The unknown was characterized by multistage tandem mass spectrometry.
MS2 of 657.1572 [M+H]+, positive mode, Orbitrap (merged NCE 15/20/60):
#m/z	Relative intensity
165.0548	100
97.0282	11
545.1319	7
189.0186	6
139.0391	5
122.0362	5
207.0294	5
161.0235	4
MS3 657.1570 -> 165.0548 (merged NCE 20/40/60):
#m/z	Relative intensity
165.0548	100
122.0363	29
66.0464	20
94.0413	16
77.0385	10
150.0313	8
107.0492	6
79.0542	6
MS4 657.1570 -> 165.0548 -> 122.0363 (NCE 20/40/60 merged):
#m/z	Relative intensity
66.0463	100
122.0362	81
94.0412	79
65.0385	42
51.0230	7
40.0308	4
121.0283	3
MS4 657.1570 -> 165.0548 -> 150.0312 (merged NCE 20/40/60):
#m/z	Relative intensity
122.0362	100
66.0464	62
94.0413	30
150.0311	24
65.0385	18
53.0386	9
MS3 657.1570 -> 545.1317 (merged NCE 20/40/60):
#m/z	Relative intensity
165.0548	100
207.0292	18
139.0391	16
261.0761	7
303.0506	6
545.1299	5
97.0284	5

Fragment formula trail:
C30H29N2O15+ -(C21H20N2O12)-> C9H9O3+ -(C2H3O)-> C7H6O2+
C30H29N2O15+ -(C21H20N2O12)-> C9H9O3+ -(CH3)-> C8H6O3+
Give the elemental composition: C30H28N2O15. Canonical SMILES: C=C(Oc1cc(C(=O)OCC2OC(n3ccc(=O)[nH]c3=O)C(OC(C)=O)C2OC(=O)c2c(C)cc(O)cc2OC)ccc1O)C(=O)O.
